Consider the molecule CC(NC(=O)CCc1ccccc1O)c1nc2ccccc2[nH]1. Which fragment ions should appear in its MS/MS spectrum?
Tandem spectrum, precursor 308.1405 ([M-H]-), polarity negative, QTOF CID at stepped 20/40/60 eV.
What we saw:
peakList = {117.0461: (24, "C7H5N2-"), 119.0505: (5, "C8H7O-"), 143.0609: (11, "C9H7N2-"), 144.0688: (4, "C9H8N2-"), 147.0448: (12, "C9H7O2-"), 160.0880: (100, "C9H10N3-"), 164.0715: (6, "C9H10NO2-"), 308.1403: (43, "C18H18N3O2-")}
